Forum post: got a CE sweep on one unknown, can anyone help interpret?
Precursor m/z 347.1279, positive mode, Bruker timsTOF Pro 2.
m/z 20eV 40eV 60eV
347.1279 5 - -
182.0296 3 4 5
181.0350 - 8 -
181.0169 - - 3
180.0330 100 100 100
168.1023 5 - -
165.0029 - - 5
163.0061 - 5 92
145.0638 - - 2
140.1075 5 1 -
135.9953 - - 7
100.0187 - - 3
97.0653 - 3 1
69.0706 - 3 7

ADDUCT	[M+H]+
FRAGMENTS	180.0330 C8H7ClN3+; 163.0061 C8H4ClN2+
FORMULA	C17H19ClN4O2
SMILES	CC(NC(=O)C1CCCC1)C(=O)Nc1ccc2cc(Cl)cnc2n1
